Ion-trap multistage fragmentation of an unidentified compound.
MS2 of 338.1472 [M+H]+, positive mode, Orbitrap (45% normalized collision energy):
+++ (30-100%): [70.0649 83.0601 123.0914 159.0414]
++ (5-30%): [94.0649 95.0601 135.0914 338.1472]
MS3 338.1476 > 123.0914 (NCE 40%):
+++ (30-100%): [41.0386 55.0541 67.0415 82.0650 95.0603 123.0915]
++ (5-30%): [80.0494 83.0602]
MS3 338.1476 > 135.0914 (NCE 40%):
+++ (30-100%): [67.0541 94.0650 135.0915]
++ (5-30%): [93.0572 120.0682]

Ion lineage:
C17H19F3N3O+ -(C10H8F3NO)-> C7H11N2+
C17H19F3N3O+ -(C9H8F3NO)-> C8H11N2+
{"formula": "C17H18F3N3O", "smiles": "Cc1nccn1CC1CN(C(=O)Cc2cccc(C(F)(F)F)c2)C1"}
